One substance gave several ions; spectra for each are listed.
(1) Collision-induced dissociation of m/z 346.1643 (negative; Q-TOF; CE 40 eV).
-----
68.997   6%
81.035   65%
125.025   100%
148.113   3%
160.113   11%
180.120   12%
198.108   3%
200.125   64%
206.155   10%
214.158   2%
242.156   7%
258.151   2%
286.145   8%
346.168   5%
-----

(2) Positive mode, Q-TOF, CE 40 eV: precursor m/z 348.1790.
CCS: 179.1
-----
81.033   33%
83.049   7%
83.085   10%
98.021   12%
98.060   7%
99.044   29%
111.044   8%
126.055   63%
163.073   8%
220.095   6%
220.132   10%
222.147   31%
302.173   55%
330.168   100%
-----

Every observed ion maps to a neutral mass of 347.1716 from 346.1643 as [M-H]-, 347.1717 from 348.1790 as [M+H]+.
formula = C17H24F3NO3
fragments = from the [M+H]+ precursor, 330.168 C17H23F3NO2+; 302.173 C16H23F3NO+; 222.147 C11H19F3N+; 126.055 C6H8NO2+; 81.033 C5H5O+
smiles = O=C(CC1(C(=O)O)CC1)N1CC(C2CCCCC2)CC1C(F)(F)F
name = 1-{2-[(2S,4S)-4-cyclohexyl-2-(trifluoromethyl)pyrrolidin-1-yl]-2-oxoethyl}cyclopropane-1-carboxylic acid
